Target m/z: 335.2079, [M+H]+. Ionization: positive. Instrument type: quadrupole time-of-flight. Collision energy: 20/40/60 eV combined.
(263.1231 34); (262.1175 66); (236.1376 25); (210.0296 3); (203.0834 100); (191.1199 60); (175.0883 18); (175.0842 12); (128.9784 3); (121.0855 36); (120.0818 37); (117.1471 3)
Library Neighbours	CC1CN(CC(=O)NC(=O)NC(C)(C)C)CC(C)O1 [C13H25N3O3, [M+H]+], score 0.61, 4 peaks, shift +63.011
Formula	C17H26N4O3
Fragments	203.0834 C11H11N2O2+, 191.1199 C11H15N2O+, 175.0883 C10H11N2O+, 120.0818 C8H10N+
Smiles	C(C(=O)NC(=O)NC(C)(C)C)N(CCC(N)=O)c1cccc(C)c1
